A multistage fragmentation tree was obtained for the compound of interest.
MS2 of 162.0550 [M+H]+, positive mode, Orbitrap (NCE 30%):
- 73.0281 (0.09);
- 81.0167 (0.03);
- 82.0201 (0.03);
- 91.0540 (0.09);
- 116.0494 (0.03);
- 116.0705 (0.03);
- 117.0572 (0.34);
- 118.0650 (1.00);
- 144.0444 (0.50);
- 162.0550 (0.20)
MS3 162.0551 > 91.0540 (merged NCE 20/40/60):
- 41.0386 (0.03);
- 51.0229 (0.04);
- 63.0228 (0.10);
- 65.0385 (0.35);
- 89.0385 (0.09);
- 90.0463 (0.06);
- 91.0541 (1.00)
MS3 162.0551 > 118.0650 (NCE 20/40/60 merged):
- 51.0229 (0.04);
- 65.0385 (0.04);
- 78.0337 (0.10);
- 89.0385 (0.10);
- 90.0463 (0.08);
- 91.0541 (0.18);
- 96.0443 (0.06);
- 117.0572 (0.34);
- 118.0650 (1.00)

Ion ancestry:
C9H8NO2+ -(CO2)-> C8H8N+
Elemental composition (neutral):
C9H7NO2
Molecular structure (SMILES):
O=C(O)c1ccn2ccccc12
Identify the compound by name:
Indolizine-1-carboxylic acid
